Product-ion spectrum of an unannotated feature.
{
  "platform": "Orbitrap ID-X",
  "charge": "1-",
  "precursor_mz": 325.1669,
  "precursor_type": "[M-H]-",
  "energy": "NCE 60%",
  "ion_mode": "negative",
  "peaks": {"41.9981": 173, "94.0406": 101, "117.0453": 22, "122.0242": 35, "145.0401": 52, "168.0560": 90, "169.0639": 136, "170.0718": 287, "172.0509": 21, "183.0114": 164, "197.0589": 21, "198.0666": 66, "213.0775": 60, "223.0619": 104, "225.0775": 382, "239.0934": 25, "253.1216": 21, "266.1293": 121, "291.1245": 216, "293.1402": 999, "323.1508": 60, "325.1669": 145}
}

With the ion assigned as [M-H]-, the free molecule has mass 325.1669 + 1.0073 = 326.1742.
Formula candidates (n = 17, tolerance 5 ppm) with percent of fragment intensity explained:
C18H22N4O2 -0.3 ppm, 88%
C9H24FN8O2P -0.6 ppm, 86%
C18H30OS2 +1.1 ppm, 58%
C10H24ClFN8O -1.2 ppm, 63%
C10H26N6O4S +1.7 ppm, 71%
Top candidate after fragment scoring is C18H22N4O2 at -0.3 ppm with RDBE 10.
Explained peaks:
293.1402 C17H17N4O-, loss of methanol (CH4O)
291.1245 C17H15N4O-, loss of CH6O
225.0775 C12H9N4O-, loss of C6H12O
170.0718 C10H8N3-, loss of C8H13NO2
41.9981 CNO-, loss of C17H21N3O; cyanate
These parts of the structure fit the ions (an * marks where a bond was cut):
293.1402 *C1(C)CCN(C(=O)c2cccc(Nc3cnccn3)c2)CC1
170.0718 *c1cccc(Nc2cnccn2)c1
Identified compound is N-[3-(4-methoxy-4-methylpiperidine-1-carbonyl)phenyl]pyrazin-2-amine; C18H22N4O2; C1CN(C(=O)c2cccc(Nc3cnccn3)c2)CCC1(C)OC
